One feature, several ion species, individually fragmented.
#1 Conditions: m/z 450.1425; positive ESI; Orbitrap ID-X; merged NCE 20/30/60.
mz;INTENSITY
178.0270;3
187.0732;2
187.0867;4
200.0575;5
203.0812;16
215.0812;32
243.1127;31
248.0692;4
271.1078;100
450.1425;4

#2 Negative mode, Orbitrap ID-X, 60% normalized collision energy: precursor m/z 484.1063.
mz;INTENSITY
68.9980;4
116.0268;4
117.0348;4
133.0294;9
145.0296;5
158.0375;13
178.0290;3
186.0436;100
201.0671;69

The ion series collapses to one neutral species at 449.1352 from 450.1425 as [M+H]+; 449.1369 from 484.1063 as [M+Cl]-.
Question: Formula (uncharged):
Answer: C22H19F4N3O3
Question: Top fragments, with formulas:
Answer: from the [M+Cl]- precursor, 201.0671 C11H9N2O2-, 178.0290 C7H4F4N-
Question: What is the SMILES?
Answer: COc1ccc(-c2ccc(=O)n(CCCC(=O)Nc3ccc(F)c(C(F)(F)F)c3)n2)cc1
